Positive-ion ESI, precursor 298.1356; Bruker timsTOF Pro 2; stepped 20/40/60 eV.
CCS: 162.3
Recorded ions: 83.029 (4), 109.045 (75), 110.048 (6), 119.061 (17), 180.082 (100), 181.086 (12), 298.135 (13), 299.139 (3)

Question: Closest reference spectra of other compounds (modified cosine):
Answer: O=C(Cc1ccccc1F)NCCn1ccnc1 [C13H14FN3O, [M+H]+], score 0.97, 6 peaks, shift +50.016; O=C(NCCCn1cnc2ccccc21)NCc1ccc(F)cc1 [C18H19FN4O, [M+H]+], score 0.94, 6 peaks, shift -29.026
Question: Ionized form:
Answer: [M+H]+
Question: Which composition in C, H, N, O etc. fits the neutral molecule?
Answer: C17H16FN3O
Question: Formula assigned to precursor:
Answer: C17H17FN3O+
Question: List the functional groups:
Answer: amide, benzene ring, imidazole, aryl fluoride
Question: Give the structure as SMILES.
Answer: C(CNC(=O)Cc1ccccc1F)n1cnc2ccccc21
Question: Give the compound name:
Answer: N-[2-(1H-1,3-benzodiazol-1-yl)ethyl]-2-(2-fluorophenyl)acetamide
